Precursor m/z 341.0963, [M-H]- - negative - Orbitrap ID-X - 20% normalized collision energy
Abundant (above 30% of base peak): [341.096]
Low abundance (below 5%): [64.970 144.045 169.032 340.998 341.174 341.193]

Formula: C18H18N2O3S
Smiles: Cc1ccc(S(=O)(=O)NCc2cncc(-c3ccco3)c2)cc1C
